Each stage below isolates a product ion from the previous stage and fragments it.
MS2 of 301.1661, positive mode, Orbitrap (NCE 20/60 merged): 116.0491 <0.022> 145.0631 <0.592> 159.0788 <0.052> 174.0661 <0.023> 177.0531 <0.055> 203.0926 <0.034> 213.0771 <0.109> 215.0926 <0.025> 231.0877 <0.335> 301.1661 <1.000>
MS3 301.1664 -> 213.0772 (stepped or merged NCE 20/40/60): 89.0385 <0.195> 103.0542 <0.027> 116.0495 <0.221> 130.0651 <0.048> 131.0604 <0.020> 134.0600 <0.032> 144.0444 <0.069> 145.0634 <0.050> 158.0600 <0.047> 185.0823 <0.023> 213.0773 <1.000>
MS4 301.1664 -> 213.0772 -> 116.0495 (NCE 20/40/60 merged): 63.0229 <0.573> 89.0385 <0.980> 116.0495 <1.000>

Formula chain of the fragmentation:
C16H21N4O2+ -(C5H12O)-> C11H9N4O+ -(C3H3N3O)-> C8H6N+
1. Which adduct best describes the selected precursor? [M+H]+
2. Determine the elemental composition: C16H20N4O2
3. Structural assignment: CCC1(C)COCCN1C(=O)c1ccc(-n2cnnc2)cc1
